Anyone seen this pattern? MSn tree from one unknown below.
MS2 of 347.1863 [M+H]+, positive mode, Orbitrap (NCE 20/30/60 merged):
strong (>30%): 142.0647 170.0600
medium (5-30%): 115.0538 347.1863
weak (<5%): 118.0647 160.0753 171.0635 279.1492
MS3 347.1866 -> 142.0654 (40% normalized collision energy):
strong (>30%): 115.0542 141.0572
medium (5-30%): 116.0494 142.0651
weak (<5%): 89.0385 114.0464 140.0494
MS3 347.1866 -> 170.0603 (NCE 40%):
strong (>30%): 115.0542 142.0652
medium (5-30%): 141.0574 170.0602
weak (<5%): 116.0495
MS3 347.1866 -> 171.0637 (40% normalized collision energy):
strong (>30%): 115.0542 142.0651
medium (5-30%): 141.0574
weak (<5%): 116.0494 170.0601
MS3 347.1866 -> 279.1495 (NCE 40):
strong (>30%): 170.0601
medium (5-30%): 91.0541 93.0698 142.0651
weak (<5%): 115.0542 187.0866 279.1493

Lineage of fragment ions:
C21H23N4O+ -(C11H15N3O)-> C10H8N+
C21H23N4O+ -(C10H15N3)-> C11H8NO+
C21H23N4O+ -(C3H4N2)-> C18H19N2O+
Formula	C21H22N4O
Smiles	O=C(c1ccc(-n2cccc2)cc1)N1C2CCC1CC(n1cccn1)C2
